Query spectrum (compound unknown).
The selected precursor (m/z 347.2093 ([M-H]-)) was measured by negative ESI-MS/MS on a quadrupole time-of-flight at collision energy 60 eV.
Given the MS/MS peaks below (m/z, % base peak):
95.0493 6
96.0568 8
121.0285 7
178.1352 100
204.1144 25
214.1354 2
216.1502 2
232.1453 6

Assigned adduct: [M-H]-. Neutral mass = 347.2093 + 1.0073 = 348.2166 Da.
Mass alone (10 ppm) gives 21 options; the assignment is C18H28N4O3, error +1.3 ppm, RDBE 7.
Subformula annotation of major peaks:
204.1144 C11H14N3O-, loss of C7H13NO2
178.1352 C10H16N3-, loss of C8H11NO3
121.0285 C7H5O2-, loss of C11H22N4O
96.0568 C4H6N3-, loss of C14H21NO3
95.0493 C6H7O-, loss of C12H20N4O2
All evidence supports C18H28N4O3 with the connectivity O=C(CCC(=O)N1CCOCC1)Nc1cc(CC2CCCCC2)n[nH]1.
